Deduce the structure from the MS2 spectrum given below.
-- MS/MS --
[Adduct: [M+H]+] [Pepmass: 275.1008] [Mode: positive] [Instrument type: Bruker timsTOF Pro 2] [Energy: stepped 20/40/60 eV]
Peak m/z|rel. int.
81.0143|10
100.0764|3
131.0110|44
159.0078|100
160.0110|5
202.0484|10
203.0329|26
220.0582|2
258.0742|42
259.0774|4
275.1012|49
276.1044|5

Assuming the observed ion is [M+H]+, M is 275.1008 - 1.0073 = 274.0935 Da.
Mass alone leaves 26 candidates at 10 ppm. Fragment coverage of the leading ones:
C7H19FN4O2S2 +0.6 ppm, 86%
C8H19ClN2O6 +1.3 ppm, 71%
C7H19N2O7P +2.0 ppm, 91%
C12H13F3N2O2 +2.2 ppm, 96%
C10H10N8O2 +3.1 ppm, 91%
C12H13F3N2O2 explains the most fragment signal, so it is taken as the formula (+2.2 ppm, 6 rings plus double bonds).
Annotated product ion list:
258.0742 C12H11F3NO2+, loss of ammonia (H3N)
203.0329 C9H6F3O2+, loss of C3H8N2
202.0484 C9H7F3NO+, loss of C3H7NO
159.0078 C7H2F3O+, loss of C5H12N2O
131.0110 C6H2F3+, loss of C6H12N2O2
100.0764 C5H10NO+, loss of C7H4F3NO; methylene-morpholinium
Substructures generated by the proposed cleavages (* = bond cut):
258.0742 *CC1CN(C(=O)c2cc(F)c(F)c(F)c2)CCO1
159.0078 *C(=O)c1cc(F)c(F)c(F)c1
131.0110 *c1cc(F)c(F)c(F)c1
Our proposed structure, Fc1cc(C(=O)N2CCOC(CN)C2)cc(F)c1F, matches the formula C12H13F3N2O2.
